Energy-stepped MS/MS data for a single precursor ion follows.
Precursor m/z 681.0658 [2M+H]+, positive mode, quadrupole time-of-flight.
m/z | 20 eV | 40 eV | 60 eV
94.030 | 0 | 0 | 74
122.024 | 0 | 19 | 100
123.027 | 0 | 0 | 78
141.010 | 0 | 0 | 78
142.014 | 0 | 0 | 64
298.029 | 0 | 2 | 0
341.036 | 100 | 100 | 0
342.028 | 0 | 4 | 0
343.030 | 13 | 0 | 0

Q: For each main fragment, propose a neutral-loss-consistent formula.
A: 123.027 C7H7S+; 122.024 C6H4NO2+; 94.030 C5H4NO+
Q: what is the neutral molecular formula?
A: C14H13ClN2O4S
Q: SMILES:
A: CS(=O)(=O)c1ccc(CNC(=O)c2ncccc2O)cc1Cl
